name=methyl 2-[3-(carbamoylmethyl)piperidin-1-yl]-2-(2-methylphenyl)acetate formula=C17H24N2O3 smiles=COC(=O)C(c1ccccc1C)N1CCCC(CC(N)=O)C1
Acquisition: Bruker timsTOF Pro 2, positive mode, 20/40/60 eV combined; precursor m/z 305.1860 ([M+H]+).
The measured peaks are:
strong (>30%): 103.0551 135.0812 163.0760 305.1863
medium (5-30%): 77.0394 91.0552 105.0707 119.0499 121.0656 131.0501 245.1658
weak (<5%): 79.0549 107.0862 126.0923 141.1027 288.1598
